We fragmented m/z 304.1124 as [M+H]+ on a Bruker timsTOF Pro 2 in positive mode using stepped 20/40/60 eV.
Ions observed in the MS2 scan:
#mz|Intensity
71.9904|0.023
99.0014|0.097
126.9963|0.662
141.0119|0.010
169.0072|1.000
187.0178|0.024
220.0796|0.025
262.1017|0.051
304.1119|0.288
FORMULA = C15H17N3O2S
SMILES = CC(=O)Nc1nc(C(=O)N(C)c2cc(C)cc(C)c2)cs1
